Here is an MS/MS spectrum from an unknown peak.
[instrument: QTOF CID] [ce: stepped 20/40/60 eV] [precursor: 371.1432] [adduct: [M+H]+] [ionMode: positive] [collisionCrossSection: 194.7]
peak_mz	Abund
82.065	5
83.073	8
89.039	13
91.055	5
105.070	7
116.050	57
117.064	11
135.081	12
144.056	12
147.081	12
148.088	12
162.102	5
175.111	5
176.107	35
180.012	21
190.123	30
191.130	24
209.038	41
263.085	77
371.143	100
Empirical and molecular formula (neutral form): C20H22N2O3S
Proposed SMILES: COc1cccc(C2CCN(S(=O)(=O)c3ccc(C#N)c(C)c3)CC2)c1
